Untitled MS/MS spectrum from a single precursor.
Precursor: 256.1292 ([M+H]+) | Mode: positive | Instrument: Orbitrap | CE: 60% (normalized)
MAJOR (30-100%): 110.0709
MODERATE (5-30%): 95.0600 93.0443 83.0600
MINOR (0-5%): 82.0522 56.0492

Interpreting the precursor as [M+H]+ gives M = 256.1292 - 1.0073, i.e. 255.1219 Da.
Tolerance 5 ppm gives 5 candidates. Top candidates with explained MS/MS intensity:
C11H17N3O4 +0.1 ppm, 100%
C9H19F2N3OS +0.9 ppm, 20%
C11H23ClFNS -1.8 ppm, 2%
C6H18ClN7O2 +3.4 ppm, 2%
C8H18FN3O5 -4.4 ppm, 2%
Fragment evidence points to C11H17N3O4; deviation +0.1 ppm, 5 rings plus double bonds.
Fragment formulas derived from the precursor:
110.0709 C5H8N3+, loss of C6H10O4; histidine immonium
95.0600 C5H7N2+, loss of C6H11NO4
93.0443 C5H5N2+, loss of C6H13NO4
83.0600 C4H7N2+, loss of C7H11NO4
82.0522 C4H6N2+, loss of C7H12NO4
For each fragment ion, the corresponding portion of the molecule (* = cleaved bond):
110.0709 *NC(*)Cc1cnc[nH]1
95.0600 *C(*)Cc1cnc[nH]1
93.0443 *C(*)Cc1cnc[nH]1
83.0600 *Cc1cnc[nH]1
Taken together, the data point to Boc-His-OH (C11H17N3O4; CC(C)(C)OC(=O)NC(Cc1cnc[nH]1)C(=O)O).
What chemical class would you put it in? Organic acids and derivatives > Carboxylic acids and derivatives > Amino acids, peptides, and analogues
